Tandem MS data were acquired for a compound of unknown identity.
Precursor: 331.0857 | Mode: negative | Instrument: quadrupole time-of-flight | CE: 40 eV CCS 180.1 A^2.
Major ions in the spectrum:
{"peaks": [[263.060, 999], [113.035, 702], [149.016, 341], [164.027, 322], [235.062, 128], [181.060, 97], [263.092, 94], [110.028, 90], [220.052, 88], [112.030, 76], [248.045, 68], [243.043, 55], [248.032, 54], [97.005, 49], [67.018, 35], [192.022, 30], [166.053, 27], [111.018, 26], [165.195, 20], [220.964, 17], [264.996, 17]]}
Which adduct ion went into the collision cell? [M-H]-. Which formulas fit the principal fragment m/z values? 263.092 C14H16ClN2O-; 248.045 C13H11ClNO2-; 235.062 C12H12ClN2O-; 220.052 C12H11ClNO-; 181.060 C8H9N2O3-; 164.027 C9H7ClN-; 149.016 C9H6Cl-; 113.035 C4H5N2O2-. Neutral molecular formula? C17H17ClN2O3. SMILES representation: CC(NC(=O)c1ccco1)C(=O)NC1CCc2c(Cl)cccc21. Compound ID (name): N-(4-chloro-2,3-dihydro-1H-inden-1-yl)-2-[(furan-2-yl)formamido]propanamide.
